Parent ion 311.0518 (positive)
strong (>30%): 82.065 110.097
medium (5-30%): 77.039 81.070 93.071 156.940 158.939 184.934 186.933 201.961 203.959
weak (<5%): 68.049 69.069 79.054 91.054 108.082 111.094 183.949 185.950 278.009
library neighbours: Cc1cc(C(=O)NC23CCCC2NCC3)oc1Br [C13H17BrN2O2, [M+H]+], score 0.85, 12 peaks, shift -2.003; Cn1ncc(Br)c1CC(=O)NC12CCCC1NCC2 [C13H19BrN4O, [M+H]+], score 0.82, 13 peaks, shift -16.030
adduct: [M+H]+
neutral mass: 310.0429
formula: C12H15BrN4O
smiles: O=C(NC1CCNC12CCC2)c1ncc(Br)cn1
name: N-{5-azaspiro[3.4]octan-8-yl}-5-bromopyrimidine-2-carboxamide
instrument: Bruker timsTOF Pro 2
collision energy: 40 eV
ccs: 163.3
